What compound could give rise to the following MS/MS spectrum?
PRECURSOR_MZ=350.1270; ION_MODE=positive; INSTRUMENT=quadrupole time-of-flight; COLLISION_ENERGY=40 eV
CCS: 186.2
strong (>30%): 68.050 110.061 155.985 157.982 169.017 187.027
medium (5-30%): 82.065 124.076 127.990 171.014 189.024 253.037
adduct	[M+H]+
formula	C17H20ClN3O3
smiles	Cc1noc(C)c1CN(C)C(=O)c1cnc(OCC2CC2)c(Cl)c1
